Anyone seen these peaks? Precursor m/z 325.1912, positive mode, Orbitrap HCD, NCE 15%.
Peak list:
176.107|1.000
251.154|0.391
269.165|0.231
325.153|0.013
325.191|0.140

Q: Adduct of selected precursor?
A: [M+H]+
Q: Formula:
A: C20H24N2O2
Q: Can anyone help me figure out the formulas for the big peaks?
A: 269.165 C17H21N2O+; 251.154 C17H19N2+; 176.107 C11H14NO+
Q: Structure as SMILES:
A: CCC(=O)N(CCN(C(=O)CC)c1ccccc1)c1ccccc1
